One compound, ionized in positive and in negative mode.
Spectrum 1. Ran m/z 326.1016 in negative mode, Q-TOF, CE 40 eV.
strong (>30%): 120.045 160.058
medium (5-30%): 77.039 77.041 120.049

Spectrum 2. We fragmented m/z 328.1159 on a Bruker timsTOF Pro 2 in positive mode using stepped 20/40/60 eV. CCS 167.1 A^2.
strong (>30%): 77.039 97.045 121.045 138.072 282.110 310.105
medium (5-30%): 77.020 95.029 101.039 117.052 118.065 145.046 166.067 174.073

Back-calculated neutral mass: 327.1089 from 326.1016 as [M-H]-, 327.1086 from 328.1159 as [M+H]+.
Formula	C16H16F3NO3
Fragments	from the [M+H]+ precursor, 310.105 C16H15F3NO2+, 282.110 C15H15F3NO+, 138.072 C8H9FN+, 97.045 C6H6F+, 77.039 C6H5+
Smiles	C1C(C(=O)NCC(C(=O)O)c2ccc(F)cc2)CC12CC2(F)F
